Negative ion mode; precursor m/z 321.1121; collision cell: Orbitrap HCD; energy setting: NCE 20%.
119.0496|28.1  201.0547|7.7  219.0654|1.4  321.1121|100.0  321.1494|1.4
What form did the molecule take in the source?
[M-H]-
Elemental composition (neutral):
C20H18O4
For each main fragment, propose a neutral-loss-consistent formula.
201.0547 C12H9O3-; 119.0496 C8H7O-
Class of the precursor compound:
Phenylpropanoids and polyketides > Linear 1,3-diarylpropanoids
To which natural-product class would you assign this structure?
Shikimates and Phenylpropanoids / Flavonoids / Chalcones
Which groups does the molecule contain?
ketone, phenol, benzene ring
Canonical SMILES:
Oc1c(C(=O)C=Cc2ccc(O)cc2)ccc2c1C=CC(C)(C)O2
Name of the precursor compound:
Isobavachromene
